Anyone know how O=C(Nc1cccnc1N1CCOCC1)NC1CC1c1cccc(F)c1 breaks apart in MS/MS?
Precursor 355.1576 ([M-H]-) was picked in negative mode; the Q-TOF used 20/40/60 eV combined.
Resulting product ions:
(95.0298 3) C6H4F-
(109.0404 3)
(118.0408 31) C6H4N3-
(122.0732 5)
(132.0562 58) C7H6N3-
(146.0725 7) C8H8N3-
(148.0567 9) C9H7FN-
(150.0725 15) C9H9FN-
(176.0491 9)
(176.0812 7) C9H10N3O-
(178.0984 100) C9H12N3O-
(355.1557 4) C19H20FN4O2-
